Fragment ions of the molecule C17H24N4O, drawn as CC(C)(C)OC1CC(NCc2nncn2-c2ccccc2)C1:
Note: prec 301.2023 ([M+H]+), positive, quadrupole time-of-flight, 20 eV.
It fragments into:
- over 30%: 146.0718 [C8H8N3+] 245.1402 [C13H17N4O+]
- 5 to 30%: 100.0766 [C5H10NO+]
- up to 5%: 301.2030 [C17H25N4O+]
CCS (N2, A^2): 172.8
